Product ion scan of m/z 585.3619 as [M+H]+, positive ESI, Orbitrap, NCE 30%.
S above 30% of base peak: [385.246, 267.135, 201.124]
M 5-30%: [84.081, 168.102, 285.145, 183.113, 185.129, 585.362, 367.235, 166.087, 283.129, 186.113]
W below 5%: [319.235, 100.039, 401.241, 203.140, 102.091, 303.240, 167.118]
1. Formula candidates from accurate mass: C27H48N6O8 (+2.2 ppm), C29H45FN10S (+2.2 ppm), C30H56ClF2O4P (-4.5 ppm); 112 CHNOPSFCl formulas within 5 ppm
2. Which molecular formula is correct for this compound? C27H48N6O8
3. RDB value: 7
4. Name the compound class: Phenylpropanoids and polyketides / Macrolactams
5. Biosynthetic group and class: Amino acids and Peptides > Oligopeptides > Cyclic peptides
6. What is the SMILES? O=C1CCC(=O)NCCCCCN(O)C(=O)CCC(=O)NCCCCCN(O)C(=O)CCC(=O)NCCCCCN1
7. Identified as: dehydroxynocardamine
8. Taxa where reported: Streptomyces lividans
